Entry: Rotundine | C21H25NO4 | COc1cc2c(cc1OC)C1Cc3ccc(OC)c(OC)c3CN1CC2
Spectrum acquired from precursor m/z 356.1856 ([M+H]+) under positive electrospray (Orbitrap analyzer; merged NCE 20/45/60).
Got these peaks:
356.186=0.239 [C21H26NO4+]
192.102=1.000 [C11H14NO2+]
177.078=0.177 [C10H11NO2+]
176.070=0.172 [C10H10NO2+]
165.091=0.181 [C10H13O2+]
150.067=0.093 [C9H10O2+]
148.075=0.101 [C9H10NO+]
131.073=0.043 [C9H9N+]
